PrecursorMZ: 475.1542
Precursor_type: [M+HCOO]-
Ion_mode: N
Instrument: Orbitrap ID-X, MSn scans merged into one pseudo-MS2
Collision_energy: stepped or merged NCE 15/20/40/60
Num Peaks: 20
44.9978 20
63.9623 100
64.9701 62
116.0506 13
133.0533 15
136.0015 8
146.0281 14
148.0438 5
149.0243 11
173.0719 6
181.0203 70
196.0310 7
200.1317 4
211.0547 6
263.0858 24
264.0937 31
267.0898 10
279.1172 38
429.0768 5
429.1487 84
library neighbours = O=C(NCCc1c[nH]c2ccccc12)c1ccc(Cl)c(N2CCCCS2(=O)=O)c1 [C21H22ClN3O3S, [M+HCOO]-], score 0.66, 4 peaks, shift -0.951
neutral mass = 430.1562
candidate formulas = C22H26N2O5S (-0.6 ppm), C16H29Cl2FN4O4 (+2.3 ppm), C14H25ClF2N6O5 (+3.9 ppm); 105 CHNOPSFCl formulas within 5 ppm
formula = C22H26N2O5S
fragments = 429.1487 C22H25N2O5S-, 181.0203 C8H7NO2S-, 63.9623 O2S-
smiles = COc1ccc(C(=O)N2CCc3cc(S(=O)(=O)NC4CCCC4)ccc32)c(OC)c1
